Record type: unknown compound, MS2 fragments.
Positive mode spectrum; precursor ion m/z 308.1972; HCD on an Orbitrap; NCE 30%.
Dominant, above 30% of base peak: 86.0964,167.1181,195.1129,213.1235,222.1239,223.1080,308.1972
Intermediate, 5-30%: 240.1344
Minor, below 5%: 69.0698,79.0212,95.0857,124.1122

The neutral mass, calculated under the [M+H]+ assumption, is 308.1972 - 1.0073 = 307.1899 Da.
8 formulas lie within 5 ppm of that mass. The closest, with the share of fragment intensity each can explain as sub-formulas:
C16H25N3O3 +1.1 ppm, 100%
C14H27F2N3S +1.8 ppm, 47%
C10H26N7O2P +4.4 ppm, 41%
m/z 195.1129 fits C10H15N2O2+ from C16H25N3O3 but has no sub-formula in C14H27F2N3S.
Fragment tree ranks C16H25N3O3 first (+1.1 ppm, RDBE 6).
Breaking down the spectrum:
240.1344 C11H18N3O3+, loss of C5H8
223.1080 C11H15N2O3+, loss of C5H11N
222.1239 C11H16N3O2+, loss of C5H10O
195.1129 C10H15N2O2+, loss of C6H11NO
167.1181 C9H15N2O+, loss of C7H11NO2
86.0964 C5H12N+, loss of C11H14N2O3; leucine/isoleucine immonium
69.0698 C5H9+, loss of C11H17N3O3
Portions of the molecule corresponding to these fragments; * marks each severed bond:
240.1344 *NC(=O)CN1C(=O)NC2(CCCCC2C)C1=O
223.1080 *C(=O)CN1C(=O)NC2(CCCCC2C)C1=O
195.1129 *CN1C(=O)NC2(CCCCC2C)C1=O
86.0964 *NC1CCCC1
Final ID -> C1CCC(NC(=O)CN2C(=O)NC3(CCCCC3C)C2=O)C1 | C16H25N3O3
